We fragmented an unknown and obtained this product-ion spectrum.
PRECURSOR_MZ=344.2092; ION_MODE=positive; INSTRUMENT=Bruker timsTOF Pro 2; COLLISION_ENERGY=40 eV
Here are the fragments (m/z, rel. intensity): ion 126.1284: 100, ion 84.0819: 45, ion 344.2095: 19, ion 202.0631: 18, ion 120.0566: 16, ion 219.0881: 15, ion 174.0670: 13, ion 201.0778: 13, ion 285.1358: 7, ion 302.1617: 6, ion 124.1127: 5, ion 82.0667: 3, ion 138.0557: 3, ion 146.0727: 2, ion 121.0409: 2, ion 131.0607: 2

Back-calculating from [M+H]+, 344.2092 - 1.0073 yields a neutral mass of 343.2019 Da.
Formula: C18H25N5O2, +3.2 ppm, RDBE 9 (one of 27 candidates at 10 ppm).
Explaining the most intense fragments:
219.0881 C10H11N4O2+, loss of C8H15N
202.0631 C10H8N3O2+, loss of C8H18N2
201.0778 C10H9N4O+, loss of C8H17NO
174.0670 C9H8N3O+, loss of C9H18N2O
126.1284 C8H16N+, loss of C10H10N4O2
120.0566 C6H6N3+, loss of C12H20N2O2
84.0819 C5H10N+, loss of C13H16N4O2; tetrahydropyridinium (piperidine type)
Here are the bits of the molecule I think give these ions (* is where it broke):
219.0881 *NC(=O)CCc1nc(-c2ccncc2)no1
202.0631 *C(=O)CCc1nc(-c2ccncc2)no1
174.0670 *CCc1nc(-c2ccncc2)no1
126.1284 *C1CCN(C(C)C)CC1
Our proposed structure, CC(C)N1CCC(NC(=O)CCc2nc(-c3ccncc3)no2)CC1, matches the formula C18H25N5O2.
